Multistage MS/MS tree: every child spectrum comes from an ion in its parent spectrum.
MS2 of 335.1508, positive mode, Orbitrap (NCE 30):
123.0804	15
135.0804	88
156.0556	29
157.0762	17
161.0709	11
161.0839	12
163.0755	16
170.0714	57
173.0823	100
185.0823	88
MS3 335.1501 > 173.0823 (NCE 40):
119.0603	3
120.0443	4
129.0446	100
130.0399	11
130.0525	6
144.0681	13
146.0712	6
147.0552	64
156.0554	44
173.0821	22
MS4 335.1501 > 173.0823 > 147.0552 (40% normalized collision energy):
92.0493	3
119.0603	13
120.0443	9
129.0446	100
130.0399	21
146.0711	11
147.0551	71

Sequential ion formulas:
C19H19N4O2+ -(C10H10O2)-> C9H9N4+
1. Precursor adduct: [M+H]+
2. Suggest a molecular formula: C19H18N4O2
3. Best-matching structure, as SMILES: Cc1cc(C)cc(OCC(=O)NN=Cc2cnc3ccccc3n2)c1
4. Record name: 2-(3,5-dimethylphenoxy)-N'-(2-quinoxalinylmethylene)acetohydrazide
